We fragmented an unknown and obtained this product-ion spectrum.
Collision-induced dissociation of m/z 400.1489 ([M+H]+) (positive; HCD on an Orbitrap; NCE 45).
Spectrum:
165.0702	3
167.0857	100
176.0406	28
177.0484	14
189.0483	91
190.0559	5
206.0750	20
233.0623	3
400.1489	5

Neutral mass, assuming [M+H]+: 400.1489 - 1.0073 = 399.1416 Da.
66 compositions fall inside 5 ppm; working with C24H21N3OS (+2.7 ppm; RDBE 16).
Fragment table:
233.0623 C11H11N3OS+, loss of C13H11
206.0750 C10H12N3S+, loss of C14H10O
190.0559 C10H10N2S+, loss of C14H12NO
189.0483 C10H9N2S+, loss of C14H13NO
177.0484 C9H9N2S+, loss of C15H13NO
176.0406 C9H8N2S+, loss of C15H14NO
167.0857 C13H11+, loss of C11H11N3OS
Suggested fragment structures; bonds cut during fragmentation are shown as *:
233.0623 *C(=O)NCCc1csc(-c2ccncc2)n1
206.0750 *NCCc1csc(-c2ccncc2)n1
190.0559 *CCc1csc(-c2ccncc2)n1
189.0483 *CCc1csc(-c2ccncc2)n1
All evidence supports C24H21N3OS with the connectivity O=C(NCCc1csc(-c2ccncc2)n1)C(c1ccccc1)c1ccccc1.
Compound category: Benzene and substituted derivatives / Diphenylmethanes
